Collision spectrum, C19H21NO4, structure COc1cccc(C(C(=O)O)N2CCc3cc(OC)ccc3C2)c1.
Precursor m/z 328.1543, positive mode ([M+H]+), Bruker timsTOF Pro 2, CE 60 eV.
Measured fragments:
BIG PEAKS (30-100%): 77.0393,94.0421,109.0653
MID-SIZE PEAKS (5-30%): 91.0548,117.0574,135.0810,148.0757,162.0918
Ion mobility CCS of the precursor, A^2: 180.3
